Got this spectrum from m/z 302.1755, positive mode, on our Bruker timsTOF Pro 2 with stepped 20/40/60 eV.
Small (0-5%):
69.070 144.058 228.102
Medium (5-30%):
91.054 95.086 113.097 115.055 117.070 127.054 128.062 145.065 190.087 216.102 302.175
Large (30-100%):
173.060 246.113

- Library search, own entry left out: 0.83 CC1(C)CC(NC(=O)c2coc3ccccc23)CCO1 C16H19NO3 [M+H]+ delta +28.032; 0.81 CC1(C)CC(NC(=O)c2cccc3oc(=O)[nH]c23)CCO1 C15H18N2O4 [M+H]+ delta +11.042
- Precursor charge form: [M+H]+
- Which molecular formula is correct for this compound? C18H23NO3
- Assigned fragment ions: 246.113 C14H16NO3+; 190.087 C11H12NO2+; 173.060 C11H9O2+; 117.070 C9H9+; 115.055 C9H7+
- Translate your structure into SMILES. CCc1c(C(=O)NC2CCOC(C)(C)C2)oc2ccccc12
